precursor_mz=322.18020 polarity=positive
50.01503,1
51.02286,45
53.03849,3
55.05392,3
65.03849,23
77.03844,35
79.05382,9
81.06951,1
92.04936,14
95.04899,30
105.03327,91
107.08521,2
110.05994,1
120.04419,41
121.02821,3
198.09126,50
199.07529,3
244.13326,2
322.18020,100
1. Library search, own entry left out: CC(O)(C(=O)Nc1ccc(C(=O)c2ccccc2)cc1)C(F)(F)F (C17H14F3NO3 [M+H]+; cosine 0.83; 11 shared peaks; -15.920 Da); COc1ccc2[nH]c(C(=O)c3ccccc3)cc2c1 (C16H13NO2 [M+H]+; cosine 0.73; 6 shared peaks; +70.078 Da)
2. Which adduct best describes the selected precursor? [M+H]+
3. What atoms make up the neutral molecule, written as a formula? C21H23NO2
4. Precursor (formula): C21H24NO2+
5. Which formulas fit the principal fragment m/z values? 198.09126 C13H12NO+, 120.04419 C7H6NO+, 105.03327 C7H5O+, 95.04899 C6H7O+, 92.04936 C6H6N+, 77.03844 C6H5+, 65.03849 C5H5+, 51.02286 C4H3+
6. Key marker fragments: 105.03327 = benzoyl; 77.03844 = phenyl
7. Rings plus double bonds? 11
8. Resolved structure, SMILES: O=C(CCC1CCCC1)Nc1ccc(C(=O)c2ccccc2)cc1
9. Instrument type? Orbitrap ID-X, MSn scans merged into one pseudo-MS2
10. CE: merged NCE 20/30/40/45/60
